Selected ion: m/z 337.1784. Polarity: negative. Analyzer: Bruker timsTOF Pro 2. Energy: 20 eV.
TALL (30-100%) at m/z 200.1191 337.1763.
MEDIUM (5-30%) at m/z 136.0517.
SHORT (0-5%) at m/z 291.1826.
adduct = [M-H]-
neutral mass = 338.1855
precursor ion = C18H21N6O-
fragments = 200.1191 C12H14N3-, 136.0517 C6H6N3O-
formula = C18H22N6O
groups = urea; pyridine; piperidine; pyrazole
smiles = Cc1n[nH]c(C)c1NC(=O)N1CCC(c2c[nH]c3ncccc23)CC1
